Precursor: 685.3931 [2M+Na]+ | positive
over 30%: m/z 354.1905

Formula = C17H25N5O2
Instrument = Bruker timsTOF Pro 2
Collision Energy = 40 eV
Ccs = 265.8
